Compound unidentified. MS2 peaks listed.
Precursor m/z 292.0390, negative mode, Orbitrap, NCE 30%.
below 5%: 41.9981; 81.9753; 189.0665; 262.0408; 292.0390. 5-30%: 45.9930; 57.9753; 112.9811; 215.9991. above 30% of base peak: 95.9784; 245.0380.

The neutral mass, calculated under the [M-H]- assumption, is 292.0390 + 1.0073 = 293.0463 Da.
Exam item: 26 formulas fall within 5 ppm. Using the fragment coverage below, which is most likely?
C7H12ClN7O2S +0.4 ppm, 98%
C9H15ClF3NO2S -0.5 ppm, 97%
C11H13ClFNO5 -1.2 ppm, 87%
C12H11N3O4S -2.6 ppm, 100%
Equal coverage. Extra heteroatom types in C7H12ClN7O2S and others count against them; C12H11N3O4S stands (-2.6 ppm, RDBE 9).
Product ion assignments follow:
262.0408 C12H10N2O3S-, loss of nitric oxide (NO)
245.0380 C12H9N2O2S-, loss of HNO2
215.9991 C10H4N2O2S-, loss of C2H6NO2
112.9811 C3HN2OS-, loss of C9H9NO3
95.9784 C3N2S-, loss of C9H10NO4
45.9930 NO2-, loss of C12H10N2O2S
41.9981 CNO-, loss of C11H10N2O3S; cyanate
Result: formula C12H11N3O4S, SMILES c1cc(C(=O)Nc2ncc([N+](=O)[O-])s2)ccc1OCC
